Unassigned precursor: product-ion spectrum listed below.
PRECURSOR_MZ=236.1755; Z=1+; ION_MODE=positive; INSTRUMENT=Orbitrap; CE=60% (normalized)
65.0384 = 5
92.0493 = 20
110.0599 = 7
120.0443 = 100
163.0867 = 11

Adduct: [M+H]+
Neutral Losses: C4H11N (diethylamine) to 163.0867
Formula: C13H21N3O
Name: Procainamide
Smiles: CCN(CC)CCNC(=O)c1ccc(N)cc1
